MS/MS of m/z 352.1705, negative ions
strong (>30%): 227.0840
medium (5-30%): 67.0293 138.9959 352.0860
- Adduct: [M-H]-
- Neutral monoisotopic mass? 353.1773
- Formulas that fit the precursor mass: C17H27N3O3S (+1.3 ppm), C17H25ClFN5 (-1.3 ppm), C14H25F2N3O5 (+4.4 ppm); 23 CHNOPSFCl formulas within 5 ppm
- Determine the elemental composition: C17H27N3O3S
- What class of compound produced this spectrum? Organic acids and derivatives > Carboxylic acids and derivatives > Carboxylic acid derivatives
- Key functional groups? amide, sulfonamide, piperidine
- Tentative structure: Cn1cc(S(=O)(=O)N2CCCCC2)cc1C(=O)NC1CCCCC1
- Instrument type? Orbitrap ID-X
- Which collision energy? NCE 30%
